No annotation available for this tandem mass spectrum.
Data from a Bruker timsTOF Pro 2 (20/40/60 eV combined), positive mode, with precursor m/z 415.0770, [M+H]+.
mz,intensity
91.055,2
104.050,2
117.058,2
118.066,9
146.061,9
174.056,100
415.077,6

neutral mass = 414.0691
precursor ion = C19H20BrN4O2+
fragments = 174.056 C10H8NO2+, 146.061 C9H8NO+, 118.066 C8H8N+
diagnostic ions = 91.055 = benzyl/tropylium
formula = C19H19BrN4O2
rdbe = 12
groups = amide; lactam; aniline nitrogen; benzene ring; pyridine; piperazine; aryl bromide
smiles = O=C1CCc2cc(C(=O)N3CCN(c4ccc(Br)cn4)CC3)ccc2N1
